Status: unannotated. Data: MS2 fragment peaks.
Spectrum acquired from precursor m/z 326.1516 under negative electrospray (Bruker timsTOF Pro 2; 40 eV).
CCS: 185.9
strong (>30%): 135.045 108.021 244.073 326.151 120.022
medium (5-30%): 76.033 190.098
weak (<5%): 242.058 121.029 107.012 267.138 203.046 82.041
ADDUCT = [M-H]-
FORMULA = C18H21N3O3
GROUPS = ester, amide, methoxy, benzene ring, pyrazole
SMILES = COC(=O)c1ccc(C(=O)Nc2ccnn2C2CCCCC2)cc1
